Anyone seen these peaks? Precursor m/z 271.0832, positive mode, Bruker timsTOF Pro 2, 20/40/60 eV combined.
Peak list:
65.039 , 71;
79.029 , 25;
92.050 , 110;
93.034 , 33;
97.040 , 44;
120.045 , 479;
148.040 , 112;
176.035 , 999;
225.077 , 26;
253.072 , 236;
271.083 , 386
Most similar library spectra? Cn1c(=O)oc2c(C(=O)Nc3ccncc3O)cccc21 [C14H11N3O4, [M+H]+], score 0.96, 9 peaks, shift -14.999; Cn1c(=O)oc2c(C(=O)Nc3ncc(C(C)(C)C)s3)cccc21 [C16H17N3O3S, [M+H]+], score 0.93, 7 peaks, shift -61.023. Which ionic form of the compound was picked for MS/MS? [M+H]+. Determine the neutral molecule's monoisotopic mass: 270.0753. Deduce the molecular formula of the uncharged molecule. C13H10N4O3. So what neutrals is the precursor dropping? H2O (water) to 253.072. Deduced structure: c1cc(C(=O)Nc2cnccn2)c2oc(=O)n(C)c2c1.
